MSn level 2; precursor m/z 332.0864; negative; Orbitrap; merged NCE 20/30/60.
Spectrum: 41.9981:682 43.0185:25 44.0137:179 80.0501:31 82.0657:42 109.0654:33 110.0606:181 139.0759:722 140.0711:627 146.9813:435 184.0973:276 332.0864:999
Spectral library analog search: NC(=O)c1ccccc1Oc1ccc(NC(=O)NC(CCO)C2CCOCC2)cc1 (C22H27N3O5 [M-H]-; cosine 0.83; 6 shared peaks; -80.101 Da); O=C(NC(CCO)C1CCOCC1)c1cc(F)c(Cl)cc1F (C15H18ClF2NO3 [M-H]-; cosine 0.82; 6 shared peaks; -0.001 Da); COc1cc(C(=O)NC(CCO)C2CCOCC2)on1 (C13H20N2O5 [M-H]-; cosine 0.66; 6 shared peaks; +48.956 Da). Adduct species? [M-H]-. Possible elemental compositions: C9H20ClN3O8 (-0.6 ppm), C13H20ClF4NS (-1.3 ppm), C15H18ClF2NO3 (-2.0 ppm), C11H19N5O3S2 (+2.2 ppm), C16H16FN3O2S (-3.2 ppm); 37 CHNOPSFCl formulas within 5 ppm. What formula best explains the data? C15H18ClF2NO3. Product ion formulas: 184.0973 C9H14NO3-; 146.9813 C6H2ClF2-; 140.0711 C7H10NO2-; 139.0759 C8H11O2-; 110.0606 C6H8NO-; 82.0657 C5H8N-; 44.0137 CH2NO-; 41.9981 CNO-. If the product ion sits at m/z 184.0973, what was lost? C6H3ClF2. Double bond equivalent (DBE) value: 6. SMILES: O=C(NC(CCO)C1CCOCC1)c1cc(F)c(F)cc1Cl.
